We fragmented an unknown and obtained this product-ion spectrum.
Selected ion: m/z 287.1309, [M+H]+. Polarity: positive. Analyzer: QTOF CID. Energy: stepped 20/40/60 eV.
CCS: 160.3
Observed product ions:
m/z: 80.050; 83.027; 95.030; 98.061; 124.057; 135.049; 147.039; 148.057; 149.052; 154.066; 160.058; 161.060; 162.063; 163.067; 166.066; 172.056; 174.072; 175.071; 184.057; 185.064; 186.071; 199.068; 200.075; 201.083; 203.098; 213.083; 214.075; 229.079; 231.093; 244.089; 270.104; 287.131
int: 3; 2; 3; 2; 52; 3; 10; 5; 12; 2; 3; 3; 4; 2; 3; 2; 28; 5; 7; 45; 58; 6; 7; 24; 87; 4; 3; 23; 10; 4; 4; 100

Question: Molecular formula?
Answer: C15H15FN4O
Question: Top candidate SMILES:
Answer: c1ccc(N2CCC(c3nc(C)no3)CC2)c(C#N)c1F
